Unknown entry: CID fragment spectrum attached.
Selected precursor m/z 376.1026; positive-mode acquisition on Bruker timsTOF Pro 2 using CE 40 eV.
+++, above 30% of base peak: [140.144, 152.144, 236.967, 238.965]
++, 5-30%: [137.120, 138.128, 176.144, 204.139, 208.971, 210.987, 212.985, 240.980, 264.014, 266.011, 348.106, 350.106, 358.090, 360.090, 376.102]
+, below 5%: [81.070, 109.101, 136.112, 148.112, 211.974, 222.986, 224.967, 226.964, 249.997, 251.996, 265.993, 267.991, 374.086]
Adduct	[M+H]+
Precursor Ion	C18H23BrN3O+
Fragments	358.090 C18H21BrN3+, 264.014 C11H11BrN3+, 236.967 C9H6BrN2O+, 210.987 C8H8BrN2+, 208.971 C8H6BrN2+, 152.144 C10H18N+, 140.144 C9H18N+, 138.128 C9H16N+
Neutral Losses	H2O (water) to 358.090
Formula	C18H22BrN3O
Rdbe	9
Smiles	Brc1ccc2nc(CN3CCC4CCCCC4C3)cc(=O)n2c1
